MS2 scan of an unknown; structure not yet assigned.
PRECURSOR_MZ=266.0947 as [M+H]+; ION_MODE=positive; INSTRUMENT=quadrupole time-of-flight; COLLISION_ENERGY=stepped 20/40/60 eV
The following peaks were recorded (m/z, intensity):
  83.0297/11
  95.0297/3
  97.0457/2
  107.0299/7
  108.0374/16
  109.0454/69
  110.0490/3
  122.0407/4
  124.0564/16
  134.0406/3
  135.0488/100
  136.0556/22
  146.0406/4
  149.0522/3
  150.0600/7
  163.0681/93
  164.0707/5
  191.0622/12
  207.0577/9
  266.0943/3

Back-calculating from [M+H]+, 266.0947 - 1.0073 yields a neutral mass of 265.0874 Da.
Taking C12H12FN3O3 from the 23 candidates at 10 ppm (+4.4 ppm error, RDBE 8).
Assign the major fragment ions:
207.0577 C10H8FN2O2+, loss of C2H5NO
191.0622 C10H8FN2O+, loss of C2H5NO2
163.0681 C9H8FN2+, loss of C3H5NO3
109.0454 C7H6F+, loss of C5H7N3O3; fluorobenzyl
108.0374 C7H5F+, loss of C5H8N3O3
Fragment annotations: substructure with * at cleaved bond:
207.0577 *Cn1c(Cc2ccc(F)cc2)noc1=O
109.0454 *Cc1ccc(F)cc1
108.0374 *Cc1ccc(F)cc1
Formula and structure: C12H12FN3O3; CNC(=O)Cn1c(Cc2ccc(F)cc2)noc1=O
